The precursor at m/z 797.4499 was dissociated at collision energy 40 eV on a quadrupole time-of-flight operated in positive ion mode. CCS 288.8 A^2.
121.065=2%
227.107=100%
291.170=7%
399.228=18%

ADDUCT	[2M+H]+
NEUTRAL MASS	398.2206
FORMULA	C23H30N2O4
PRECURSOR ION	C46H61N4O8+
SMILES	COc1ccc(C(NC(=O)N2CC(C)C(C)(CO)C2)c2ccccc2OC)cc1
